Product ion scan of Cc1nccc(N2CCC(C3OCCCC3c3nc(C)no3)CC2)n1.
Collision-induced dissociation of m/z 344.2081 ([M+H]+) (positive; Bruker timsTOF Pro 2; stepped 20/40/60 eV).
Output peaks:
344.2092	999	C18H26N5O2+
122.0720	130	C6H8N3+
288.1728	89
303.1825	67
232.1453	65	C13H18N3O+
287.1874	54
176.1189	51	C10H14N3+
188.1192	41	C11H14N3+
206.1298	40	C11H16N3O+
230.1659	36	C14H20N3+
148.0880	29	C8H10N3+
136.0877	29	C7H10N3+
94.0532	29	C5H6N2+
174.1032	27	C10H12N3+
93.0455	27	C5H5N2+
260.1767	26	C15H22N3O+
